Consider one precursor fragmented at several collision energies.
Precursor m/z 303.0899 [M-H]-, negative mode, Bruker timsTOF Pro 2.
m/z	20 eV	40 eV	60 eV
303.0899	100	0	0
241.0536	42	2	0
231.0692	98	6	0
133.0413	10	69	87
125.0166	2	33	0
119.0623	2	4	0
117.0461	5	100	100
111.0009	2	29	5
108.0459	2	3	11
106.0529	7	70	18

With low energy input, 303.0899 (C16H16ClN2O2-) is the prominent product ion; with high energy input, 117.0461 (C7H5N2-) is.
{"formula": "C16H17ClN2O2", "smiles": "CC(O)C(=O)Nc1ccccc1NCc1ccc(Cl)cc1"}
